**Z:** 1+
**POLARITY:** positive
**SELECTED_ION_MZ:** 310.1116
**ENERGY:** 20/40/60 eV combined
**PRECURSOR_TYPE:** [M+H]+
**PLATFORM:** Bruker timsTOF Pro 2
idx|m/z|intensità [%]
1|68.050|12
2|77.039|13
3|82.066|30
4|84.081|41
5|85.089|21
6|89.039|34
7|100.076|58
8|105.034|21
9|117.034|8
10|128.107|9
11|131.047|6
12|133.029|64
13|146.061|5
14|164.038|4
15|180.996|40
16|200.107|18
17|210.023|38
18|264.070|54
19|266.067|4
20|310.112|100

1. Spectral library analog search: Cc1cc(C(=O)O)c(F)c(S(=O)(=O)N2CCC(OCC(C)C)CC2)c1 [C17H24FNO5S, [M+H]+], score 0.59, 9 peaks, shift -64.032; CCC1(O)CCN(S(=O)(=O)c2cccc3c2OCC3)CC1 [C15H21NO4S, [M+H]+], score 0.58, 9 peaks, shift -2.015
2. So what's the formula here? C15H19NO4S
3. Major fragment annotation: 264.070 C13H14NO3S+, 210.023 C9H8NO3S+, 180.996 C8H5O3S+, 100.076 C5H10NO+, 84.081 C5H10N+
4. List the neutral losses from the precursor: C2H6O (ethanol) to 264.070
5. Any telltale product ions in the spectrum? 84.081 = tetrahydropyridinium (piperidine type); 77.039 = phenyl
6. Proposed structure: C1CC(OCC)CCN1S(=O)(=O)c1cc2ccccc2o1
